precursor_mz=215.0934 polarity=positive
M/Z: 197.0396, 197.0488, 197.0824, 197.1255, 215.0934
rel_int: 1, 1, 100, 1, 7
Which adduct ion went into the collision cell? [M+H]+
Molecular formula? C11H10N4O
Any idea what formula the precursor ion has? C11H11N4O+
Which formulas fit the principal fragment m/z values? 197.0824 C11H9N4+
Present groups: amide, aniline nitrogen, benzene ring
State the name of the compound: BG45
Tentative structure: Nc1ccccc1NC(=O)c1cnccn1
Instrument: Orbitrap ID-X
Which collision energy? NCE 15%
